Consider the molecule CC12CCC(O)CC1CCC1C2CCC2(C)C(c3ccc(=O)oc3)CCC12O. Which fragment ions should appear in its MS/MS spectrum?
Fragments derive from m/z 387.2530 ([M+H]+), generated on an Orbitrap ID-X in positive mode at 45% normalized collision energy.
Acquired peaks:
• 81.070 — 65 (C6H9+);
• 105.070 — 64 (C8H9+);
• 107.085 — 100 (C8H11+);
• 121.101 — 62 (C9H13+);
• 147.117 — 82 (C11H15+);
• 159.117 — 62 (C12H15+);
• 161.132 — 78 (C12H17+);
• 255.211 — 64 (C19H27+)
